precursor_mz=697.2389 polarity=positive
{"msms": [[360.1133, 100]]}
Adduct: [2M+Na]+
Formula: C16H17F2N3O3
Instrument: Bruker timsTOF Pro 2
Collision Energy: 60 eV
Ccs: 243.4
